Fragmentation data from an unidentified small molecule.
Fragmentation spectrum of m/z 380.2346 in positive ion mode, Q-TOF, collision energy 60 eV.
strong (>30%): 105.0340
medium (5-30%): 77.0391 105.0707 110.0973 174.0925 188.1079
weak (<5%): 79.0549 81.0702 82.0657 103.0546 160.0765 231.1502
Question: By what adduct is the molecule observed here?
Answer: [M+H]+
Question: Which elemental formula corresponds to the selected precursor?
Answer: C23H30N3O2+
Question: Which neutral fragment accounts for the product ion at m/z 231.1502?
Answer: C9H11NO
Question: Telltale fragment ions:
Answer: 105.0340 = benzoyl, 77.0391 = phenyl
Question: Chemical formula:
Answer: C23H29N3O2
Question: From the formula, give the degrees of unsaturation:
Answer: 11
Question: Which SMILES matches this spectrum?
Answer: CC(NC(=O)C(C)N1CCC(NC(=O)c2ccccc2)CC1)c1ccccc1
Question: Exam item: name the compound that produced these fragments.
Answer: N-(1-{1-[(1-phenylethyl)carbamoyl]ethyl}piperidin-4-yl)benzamide
